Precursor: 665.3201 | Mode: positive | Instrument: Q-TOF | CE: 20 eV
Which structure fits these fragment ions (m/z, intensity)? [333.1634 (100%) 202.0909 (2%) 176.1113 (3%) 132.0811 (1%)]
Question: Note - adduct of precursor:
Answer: [2M+H]+
Question: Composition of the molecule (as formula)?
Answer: C18H24N2O2S
Question: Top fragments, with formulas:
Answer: 333.1634 C18H25N2O2S+; 176.1113 C8H18NOS+
Question: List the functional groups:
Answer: amide, benzene ring, indole
Question: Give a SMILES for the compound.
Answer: CCS(=O)C1CCCC(NC(=O)c2c(C)[nH]c3ccccc23)C1
